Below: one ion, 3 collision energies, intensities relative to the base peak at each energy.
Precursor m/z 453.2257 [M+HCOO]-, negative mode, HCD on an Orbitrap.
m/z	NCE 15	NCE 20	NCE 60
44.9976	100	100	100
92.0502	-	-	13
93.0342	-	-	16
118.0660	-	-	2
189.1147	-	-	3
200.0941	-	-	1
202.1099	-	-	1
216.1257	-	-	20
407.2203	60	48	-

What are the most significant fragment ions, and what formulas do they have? 407.2203 C22H27N6O2-, 216.1257 C11H14N5-, 93.0342 C6H5O-, 92.0502 C6H6N-. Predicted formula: C22H28N6O2. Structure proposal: CCCc1cc(N2CCN(C(=O)C(C)Oc3ccccc3)CC2)nc2nnc(C)n12. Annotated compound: 1-(4-{3-METHYL-5-PROPYL-[1,2,4]TRIAZOLO[4,3-A]PYRIMIDIN-7-YL}PIPERAZIN-1-YL)-2-PHENOXYPROPAN-1-ONE.
